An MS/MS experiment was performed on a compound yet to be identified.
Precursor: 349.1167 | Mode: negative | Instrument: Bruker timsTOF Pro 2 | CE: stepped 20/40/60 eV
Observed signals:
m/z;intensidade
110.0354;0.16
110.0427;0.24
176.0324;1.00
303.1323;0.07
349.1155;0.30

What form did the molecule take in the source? [M-H]-
What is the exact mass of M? 350.1242
Which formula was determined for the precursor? C18H16F3N2O2-
Peak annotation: 176.0324 C7H5F3NO-
The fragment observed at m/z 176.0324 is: C7H5F3NO-
Interpret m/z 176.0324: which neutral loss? C11H11NO
What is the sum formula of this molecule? C18H17F3N2O2
Degrees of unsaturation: 10
Present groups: amide, benzene ring, pyridine, trifluoromethyl
SMILES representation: O=C(Cn1cc(C(F)(F)F)ccc1=O)NC1CCCc2ccccc21
